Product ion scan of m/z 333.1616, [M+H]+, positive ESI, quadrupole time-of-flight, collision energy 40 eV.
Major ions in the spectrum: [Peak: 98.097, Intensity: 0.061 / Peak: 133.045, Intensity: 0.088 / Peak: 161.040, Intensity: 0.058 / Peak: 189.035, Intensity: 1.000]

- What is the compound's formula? C18H21FN2O3
- Proposed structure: CN(C)CC1(O)CCN(C(=O)c2occc2-c2ccc(F)cc2)C1
